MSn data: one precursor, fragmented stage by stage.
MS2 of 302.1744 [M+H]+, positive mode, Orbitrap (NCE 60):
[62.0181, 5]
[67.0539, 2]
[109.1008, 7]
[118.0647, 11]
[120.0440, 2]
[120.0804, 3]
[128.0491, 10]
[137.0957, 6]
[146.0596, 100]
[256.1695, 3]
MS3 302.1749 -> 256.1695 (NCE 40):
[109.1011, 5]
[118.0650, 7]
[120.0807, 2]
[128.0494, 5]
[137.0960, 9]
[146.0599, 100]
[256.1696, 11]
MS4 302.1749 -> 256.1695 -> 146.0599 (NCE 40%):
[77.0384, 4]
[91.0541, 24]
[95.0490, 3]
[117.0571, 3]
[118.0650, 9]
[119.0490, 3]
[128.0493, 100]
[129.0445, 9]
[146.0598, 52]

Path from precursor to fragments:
C18H24NO3+ -(CH2O2)-> C17H22NO+ -(C8H14)-> C9H8NO+
1. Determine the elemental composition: C18H23NO3
2. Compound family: Organoheterocyclic compounds / Indoles and derivatives
3. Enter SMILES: CC1(C(=O)O)CCC(C(=O)N2CCc3ccccc32)C1(C)C
4. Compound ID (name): 3-(2,3-dihydro-1H-indol-1-ylcarbonyl)-1,2,2-trimethylcyclopentanecarboxylic acid
